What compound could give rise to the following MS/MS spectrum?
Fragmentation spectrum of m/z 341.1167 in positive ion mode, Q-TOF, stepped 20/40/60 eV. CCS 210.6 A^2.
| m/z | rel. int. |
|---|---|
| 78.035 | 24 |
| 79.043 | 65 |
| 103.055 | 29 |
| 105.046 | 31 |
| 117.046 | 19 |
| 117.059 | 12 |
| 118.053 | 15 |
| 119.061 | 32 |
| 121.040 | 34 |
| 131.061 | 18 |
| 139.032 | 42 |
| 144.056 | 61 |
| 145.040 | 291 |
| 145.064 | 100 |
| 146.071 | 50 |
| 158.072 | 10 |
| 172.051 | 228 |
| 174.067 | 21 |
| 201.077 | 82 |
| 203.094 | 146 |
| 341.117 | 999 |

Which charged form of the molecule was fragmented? [M+H]+
Ion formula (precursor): C18H18ClN4O+
If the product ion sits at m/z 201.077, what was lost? C8H9Cl
Best-fit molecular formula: C18H17ClN4O
What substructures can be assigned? amide; benzene ring; pyridine; pyrazole; aryl chloride
Annotated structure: CC(c1ccccc1Cl)N(C)C(=O)c1cnn(-c2cccnc2)c1
